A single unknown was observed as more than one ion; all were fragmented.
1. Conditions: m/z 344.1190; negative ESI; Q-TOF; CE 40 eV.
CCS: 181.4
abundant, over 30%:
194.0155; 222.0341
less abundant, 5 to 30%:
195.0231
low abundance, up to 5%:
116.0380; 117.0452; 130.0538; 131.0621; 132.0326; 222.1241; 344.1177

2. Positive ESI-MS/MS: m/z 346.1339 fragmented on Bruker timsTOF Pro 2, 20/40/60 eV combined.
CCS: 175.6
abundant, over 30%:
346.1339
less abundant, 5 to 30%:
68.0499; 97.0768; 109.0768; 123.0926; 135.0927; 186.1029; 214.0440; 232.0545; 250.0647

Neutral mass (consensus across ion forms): 345.1263 from 344.1190 as [M-H]-, 345.1266 from 346.1339 as [M+H]+
FORMULA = C16H19N5O2S
FRAGMENTS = from the [M-H]- precursor, 222.0341 C9H8N3O2S-, 195.0231 C8H7N2O2S-
SMILES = Cc1cc(C)n(C2CN(CC3=Nc4ccccc4S(=O)(=O)N3)C2)n1
